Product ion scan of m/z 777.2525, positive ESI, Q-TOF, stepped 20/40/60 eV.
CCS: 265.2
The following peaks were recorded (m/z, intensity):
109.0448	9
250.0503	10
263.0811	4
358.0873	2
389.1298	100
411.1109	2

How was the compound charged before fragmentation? [2M+H]+
State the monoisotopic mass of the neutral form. 388.1223
Provide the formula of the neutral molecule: C23H17FN2O3
Precursor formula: C46H35F2N4O6+
Proposed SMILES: CN(Cc1cccc(F)c1)C(=O)c1cccc(N2C(=O)c3ccccc3C2=O)c1
